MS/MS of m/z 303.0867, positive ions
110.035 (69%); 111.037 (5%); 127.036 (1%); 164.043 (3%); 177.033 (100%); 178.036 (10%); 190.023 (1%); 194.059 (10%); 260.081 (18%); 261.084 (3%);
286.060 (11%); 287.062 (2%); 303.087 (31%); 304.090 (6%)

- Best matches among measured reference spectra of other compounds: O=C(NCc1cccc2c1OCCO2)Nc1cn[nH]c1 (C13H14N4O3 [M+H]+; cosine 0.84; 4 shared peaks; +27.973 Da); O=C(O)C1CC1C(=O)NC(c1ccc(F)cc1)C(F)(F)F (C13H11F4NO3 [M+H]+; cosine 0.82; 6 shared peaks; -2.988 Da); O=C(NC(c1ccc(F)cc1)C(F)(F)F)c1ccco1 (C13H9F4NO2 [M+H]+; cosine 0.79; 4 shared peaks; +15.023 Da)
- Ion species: [M+H]+
- Possible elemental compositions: C12H10F4N4O (+1.2 ppm), C14H16F2O3S (+2.0 ppm), C20H14OS (+9.6 ppm); 57 CHNOPSFCl formulas within 10 ppm
- Molecular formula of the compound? C12H10F4N4O
- Interpreted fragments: 286.060 C12H8F4N3O+, 177.033 C8H5F4+, 110.035 C4H4N3O+
- Translate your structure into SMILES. O=C(Nc1cc[nH]n1)NC(c1ccc(F)cc1)C(F)(F)F
- Instrument: Bruker timsTOF Pro 2
- Collision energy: 20 eV
- Collision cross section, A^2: 166.2
